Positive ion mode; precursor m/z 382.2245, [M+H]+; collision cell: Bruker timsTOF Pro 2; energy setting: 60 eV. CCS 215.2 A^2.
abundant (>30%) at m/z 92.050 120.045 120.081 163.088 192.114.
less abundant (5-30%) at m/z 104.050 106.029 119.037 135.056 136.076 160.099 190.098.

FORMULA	C21H27N5O2
SMILES	CN(C)Cc1ccc(C(=O)NCC(=O)N2CCN(c3ccccc3)CC2)cn1
